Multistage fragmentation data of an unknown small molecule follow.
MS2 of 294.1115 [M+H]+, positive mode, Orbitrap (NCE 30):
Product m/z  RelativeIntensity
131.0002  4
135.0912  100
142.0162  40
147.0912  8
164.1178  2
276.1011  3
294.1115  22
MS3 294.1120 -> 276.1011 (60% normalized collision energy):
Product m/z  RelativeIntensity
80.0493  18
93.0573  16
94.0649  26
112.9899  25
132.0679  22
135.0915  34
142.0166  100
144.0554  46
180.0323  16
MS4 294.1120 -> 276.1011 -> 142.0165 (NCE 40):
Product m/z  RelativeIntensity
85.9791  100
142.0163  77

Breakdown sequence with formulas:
C13H17ClN5O+ -(H2O)-> C13H15ClN5+ -(C8H10N2)-> C5H5ClN3+
Which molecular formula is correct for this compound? C13H16ClN5O. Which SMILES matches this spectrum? Cn1nccc1C1(O)CCN(c2ncncc2Cl)CC1.
